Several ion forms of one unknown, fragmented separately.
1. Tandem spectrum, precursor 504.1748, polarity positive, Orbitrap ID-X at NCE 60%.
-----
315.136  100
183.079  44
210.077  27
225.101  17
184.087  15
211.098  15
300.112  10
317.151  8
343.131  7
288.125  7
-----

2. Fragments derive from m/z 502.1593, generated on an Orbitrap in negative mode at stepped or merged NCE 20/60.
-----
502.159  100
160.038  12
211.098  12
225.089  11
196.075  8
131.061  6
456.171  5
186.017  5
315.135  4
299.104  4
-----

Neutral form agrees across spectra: 503.1675 from 504.1748 as [M+H]+, 503.1666 from 502.1593 as [M-H]-.
formula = C26H20F3N7O
fragments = from the [M-H]- precursor, 315.135 C18H15N6-; 299.104 C17H11N6-; 225.089 C11H9N6-; 186.017 C8H3F3NO-; 131.061 C8H7N2-
class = Benzenoids > Benzene and substituted derivatives > Anilides
name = NVP-BHG712 isomer
smiles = Cc1ccc(C(=O)Nc2cccc(C(F)(F)F)c2)cc1Nc1nc(-c2cccnc2)nc2nn(C)cc12
